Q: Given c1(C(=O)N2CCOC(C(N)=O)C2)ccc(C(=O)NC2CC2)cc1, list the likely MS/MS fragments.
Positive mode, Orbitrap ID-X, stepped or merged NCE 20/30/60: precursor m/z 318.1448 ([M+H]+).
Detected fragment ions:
56.0495 52 C3H6N+
103.0178 45 C7H3O+
104.0256 418 C7H4O+
105.0335 55 C7H5O+
115.0542 129
117.0573 59 C8H7N+
132.0206 117 C8H4O2+
132.0808 46 C9H10N+
133.0648 62
136.0155 127
145.0523 58 C9H7NO+
160.0758 209 C10H10NO+
188.0707 999 C11H10NO2+
261.0871 656 C13H13N2O4+
279.0979 203
318.1449 62 C16H20N3O4+
